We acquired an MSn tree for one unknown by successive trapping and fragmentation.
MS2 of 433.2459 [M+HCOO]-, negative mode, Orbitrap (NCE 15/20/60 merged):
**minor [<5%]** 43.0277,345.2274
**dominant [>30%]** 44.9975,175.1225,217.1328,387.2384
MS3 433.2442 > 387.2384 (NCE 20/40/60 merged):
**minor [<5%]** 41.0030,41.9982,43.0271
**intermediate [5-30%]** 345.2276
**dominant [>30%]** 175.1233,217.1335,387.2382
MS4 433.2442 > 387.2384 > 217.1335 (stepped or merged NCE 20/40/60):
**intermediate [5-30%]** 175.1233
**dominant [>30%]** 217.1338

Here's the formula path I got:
C22H33N4O5- -(CH2O2)-> C21H31N4O3- -(C8H14N2O2)-> C13H17N2O-
Formula	C21H32N4O3
Smiles	CC(=O)Nc1ccc(C(=O)NCCCN2CCOCC2)c(N2CCCCC2)c1
Name	4-ACETAMIDO-N-[3-(MORPHOLIN-4-YL)PROPYL]-2-(PIPERIDIN-1-YL)BENZAMIDE
